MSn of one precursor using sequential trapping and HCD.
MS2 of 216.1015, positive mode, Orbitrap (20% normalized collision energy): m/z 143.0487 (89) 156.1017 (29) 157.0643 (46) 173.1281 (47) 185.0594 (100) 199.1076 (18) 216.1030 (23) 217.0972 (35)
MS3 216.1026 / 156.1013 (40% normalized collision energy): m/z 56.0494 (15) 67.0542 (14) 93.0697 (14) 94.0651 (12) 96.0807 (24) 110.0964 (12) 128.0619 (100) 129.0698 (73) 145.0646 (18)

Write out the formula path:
C13H14NO2+, minus C5 gives C8H14NO2+
{"adduct": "[M+H-H2O]+", "formula": "C13H15NO3", "class": "Organoheterocyclic compounds / Piperidines", "smiles": "CN1C(=O)CCC(C(=O)O)C1c1ccccc1"}
